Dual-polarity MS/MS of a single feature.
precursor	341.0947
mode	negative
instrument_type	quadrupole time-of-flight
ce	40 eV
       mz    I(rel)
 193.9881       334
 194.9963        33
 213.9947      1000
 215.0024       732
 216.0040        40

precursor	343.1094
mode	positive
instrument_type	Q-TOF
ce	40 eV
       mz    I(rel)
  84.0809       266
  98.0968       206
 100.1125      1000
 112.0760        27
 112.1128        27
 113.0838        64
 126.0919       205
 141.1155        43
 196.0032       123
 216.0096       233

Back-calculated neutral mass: 342.1020 from 341.0947 as [M-H]-; 342.1021 from 343.1094 as [M+H]+.
Question: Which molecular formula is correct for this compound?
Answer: C16H17F3N2OS
Question: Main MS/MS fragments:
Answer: from the [M+H]+ precursor, 216.0096 C9H5F3NS+, 126.0919 C7H12NO+, 100.1125 C6H14N+, 98.0968 C6H12N+, 84.0809 C5H10N+
Question: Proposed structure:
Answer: CC1CCN(C(=O)CSc2ccc(C#N)c(C(F)(F)F)c2)CC1
